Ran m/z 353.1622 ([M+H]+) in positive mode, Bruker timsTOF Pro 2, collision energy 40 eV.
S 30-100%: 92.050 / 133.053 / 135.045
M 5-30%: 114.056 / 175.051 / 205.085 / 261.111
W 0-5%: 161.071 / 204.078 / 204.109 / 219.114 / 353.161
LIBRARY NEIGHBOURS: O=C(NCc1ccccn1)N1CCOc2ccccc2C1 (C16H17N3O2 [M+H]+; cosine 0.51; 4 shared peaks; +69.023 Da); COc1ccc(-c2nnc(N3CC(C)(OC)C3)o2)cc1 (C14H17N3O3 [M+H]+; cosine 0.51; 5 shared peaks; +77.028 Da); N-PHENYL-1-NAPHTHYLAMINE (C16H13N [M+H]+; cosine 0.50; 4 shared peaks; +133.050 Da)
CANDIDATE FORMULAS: C14H23F3N4OS (+1.3 ppm), C11H25ClN8OS (-3.2 ppm), C10H22FN8O3P (+3.6 ppm), C19H20N4O3 (+3.9 ppm), C10H23F3N4O6 (-5.8 ppm); 54 CHNOPSFCl formulas within 10 ppm
FORMULA: C19H20N4O3
PRECURSOR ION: C19H21N4O3+
FRAGMENTS: 261.111 C16H13N4+, 204.078 C10H10N3O2+, 175.051 C9H7N2O2+, 161.071 C9H9N2O+, 92.050 C6H6N+
SMILES: n1nc(N2CCC(OCc3cccnc3)C2)oc1-c1ccc(OC)cc1
NAME: 3-[({1-[5-(4-methoxyphenyl)-1,3,4-oxadiazol-2-yl]pyrrolidin-3-yl}oxy)methyl]pyridine
